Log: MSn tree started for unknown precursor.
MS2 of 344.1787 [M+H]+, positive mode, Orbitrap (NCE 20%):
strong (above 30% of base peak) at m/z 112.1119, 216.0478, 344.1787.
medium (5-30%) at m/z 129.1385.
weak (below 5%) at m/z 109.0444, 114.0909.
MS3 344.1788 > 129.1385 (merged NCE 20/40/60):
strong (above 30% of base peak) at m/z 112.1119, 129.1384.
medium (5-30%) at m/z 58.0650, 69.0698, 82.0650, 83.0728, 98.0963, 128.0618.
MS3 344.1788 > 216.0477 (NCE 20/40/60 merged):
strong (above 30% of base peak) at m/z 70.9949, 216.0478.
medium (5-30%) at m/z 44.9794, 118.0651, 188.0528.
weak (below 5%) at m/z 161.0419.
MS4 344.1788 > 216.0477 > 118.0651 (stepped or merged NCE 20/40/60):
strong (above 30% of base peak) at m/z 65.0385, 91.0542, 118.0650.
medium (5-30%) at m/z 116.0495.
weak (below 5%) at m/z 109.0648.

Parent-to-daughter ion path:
C19H26N3OS+ -(C12H9NOS)-> C7H17N2+
C19H26N3OS+ -(C7H16N2)-> C12H10NOS+
Question: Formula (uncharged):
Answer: C19H25N3OS
Question: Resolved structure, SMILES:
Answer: Cc1ccc(-c2nc(CC(=O)NCC3CCN(C)CC3)cs2)cc1
